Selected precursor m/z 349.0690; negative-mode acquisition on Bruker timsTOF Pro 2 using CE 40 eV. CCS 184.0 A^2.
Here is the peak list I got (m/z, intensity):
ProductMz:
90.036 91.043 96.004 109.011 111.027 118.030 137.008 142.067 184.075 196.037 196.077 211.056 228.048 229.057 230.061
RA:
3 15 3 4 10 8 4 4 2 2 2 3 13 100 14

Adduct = [M-H]-
Neutral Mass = 350.0759
Precursor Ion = C16H17N2O3S2-
Fragments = 229.057 C13H11NOS-, 228.048 C13H10NOS-, 118.030 C7H4NO-, 111.027 C6H7S-, 91.043 C6H5N-
Formula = C16H18N2O3S2
Rdbe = 9
Groups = amide; sulfonamide; benzene ring; thiophene
Smiles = O=C(CCc1ccsc1)Nc1cccc(S(=O)(=O)NC2CC2)c1
Name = N-[3-(cyclopropylsulfamoyl)phenyl]-3-(thiophen-3-yl)propanamide
